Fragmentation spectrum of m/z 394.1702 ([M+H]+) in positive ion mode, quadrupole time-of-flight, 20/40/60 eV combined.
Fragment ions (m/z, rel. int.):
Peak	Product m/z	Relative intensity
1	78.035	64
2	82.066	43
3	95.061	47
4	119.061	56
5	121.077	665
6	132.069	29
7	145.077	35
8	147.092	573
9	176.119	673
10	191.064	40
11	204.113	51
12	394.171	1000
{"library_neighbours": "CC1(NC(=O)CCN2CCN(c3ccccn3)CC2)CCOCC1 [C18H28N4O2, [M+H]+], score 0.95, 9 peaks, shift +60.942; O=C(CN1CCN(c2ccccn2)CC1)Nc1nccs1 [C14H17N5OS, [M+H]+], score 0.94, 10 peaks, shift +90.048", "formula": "C21H23N5OS", "groups": "amide, tertiary amine, benzene ring, pyridine, piperazine, thiazole", "smiles": "O=C(CN1CCN(c2ccccn2)CC1)Nc1nc(Cc2ccccc2)cs1"}
